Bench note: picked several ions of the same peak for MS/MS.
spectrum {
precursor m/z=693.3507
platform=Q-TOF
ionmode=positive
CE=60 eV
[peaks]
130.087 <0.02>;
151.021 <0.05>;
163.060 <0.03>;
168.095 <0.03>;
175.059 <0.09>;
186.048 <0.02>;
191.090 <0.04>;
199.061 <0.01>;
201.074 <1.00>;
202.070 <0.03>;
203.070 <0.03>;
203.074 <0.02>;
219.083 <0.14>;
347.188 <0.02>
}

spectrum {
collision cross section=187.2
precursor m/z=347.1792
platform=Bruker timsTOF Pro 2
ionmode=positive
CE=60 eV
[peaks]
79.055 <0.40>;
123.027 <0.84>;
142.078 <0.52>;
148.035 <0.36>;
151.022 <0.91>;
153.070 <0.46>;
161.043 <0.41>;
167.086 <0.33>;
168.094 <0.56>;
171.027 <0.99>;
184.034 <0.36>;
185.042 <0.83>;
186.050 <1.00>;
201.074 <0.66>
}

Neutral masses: 346.1717 from 693.3507 as [2M+H]+; 346.1719 from 347.1792 as [M+H]+.
- So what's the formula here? C19H26N2O2S
- Main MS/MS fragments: from the [M+H]+ precursor, 186.050 C12H10S+, 185.042 C12H9S+, 171.027 C11H7S+, 151.022 C8H7OS+, 123.027 C7H7S+
- Molecular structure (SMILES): Cc1ccc(SC2CCCC2)c(C(=O)NC2CCC(=O)N(C)C2)c1
- Best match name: 2-(cyclopentylsulfanyl)-5-methyl-N-(1-methyl-6-oxopiperidin-3-yl)benzamide
